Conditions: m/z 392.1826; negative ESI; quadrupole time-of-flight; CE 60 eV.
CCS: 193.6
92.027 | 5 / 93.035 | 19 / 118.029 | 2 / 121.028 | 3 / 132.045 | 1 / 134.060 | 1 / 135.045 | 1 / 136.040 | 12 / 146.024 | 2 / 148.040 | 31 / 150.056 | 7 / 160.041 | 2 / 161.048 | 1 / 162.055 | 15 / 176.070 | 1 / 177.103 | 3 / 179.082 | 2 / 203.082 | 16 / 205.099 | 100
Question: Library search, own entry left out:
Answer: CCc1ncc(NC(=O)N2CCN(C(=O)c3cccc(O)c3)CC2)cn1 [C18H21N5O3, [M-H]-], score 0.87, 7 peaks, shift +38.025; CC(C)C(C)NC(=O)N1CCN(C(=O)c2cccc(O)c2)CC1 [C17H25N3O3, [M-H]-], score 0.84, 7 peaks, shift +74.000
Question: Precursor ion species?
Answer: [M+HCOO]-
Question: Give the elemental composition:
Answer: C18H25N3O4
Question: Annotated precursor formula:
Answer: C19H26N3O6-
Question: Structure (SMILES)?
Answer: CC(NC(=O)N1CCN(C(=O)c2cccc(O)c2)CC1)C1CCCO1
